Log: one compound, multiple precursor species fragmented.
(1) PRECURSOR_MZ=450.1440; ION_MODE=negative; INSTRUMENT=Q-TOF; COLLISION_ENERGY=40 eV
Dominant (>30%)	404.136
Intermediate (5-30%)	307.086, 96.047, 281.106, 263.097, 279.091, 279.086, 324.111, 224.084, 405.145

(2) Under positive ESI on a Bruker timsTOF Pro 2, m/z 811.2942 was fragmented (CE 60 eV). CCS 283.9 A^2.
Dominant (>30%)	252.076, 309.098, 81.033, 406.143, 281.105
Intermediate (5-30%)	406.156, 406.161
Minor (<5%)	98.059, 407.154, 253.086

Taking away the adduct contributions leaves 405.1458 from 450.1440 as [M+HCOO]-; 405.1435 from 811.2942 as [2M+H]+.
{"formula": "C21H19N5O4", "fragments": "from the [M+HCOO]- precursor, 404.136 C21H18N5O4-; 324.111 C16H14N5O3-; 281.106 C15H13N4O2-; 279.091 C15H11N4O2-; 96.047 C5H6NO-", "name": "N-[(furan-2-yl)methyl]-2-[(3-{1-methyl-2-oxo-1H,2H,3H-imidazo[4,5-b]pyridin-6-yl}phenyl)formamido]acetamide", "smiles": "Cn1c(=O)[nH]c2ncc(-c3cccc(C(=O)NCC(=O)NCc4ccco4)c3)cc21"}
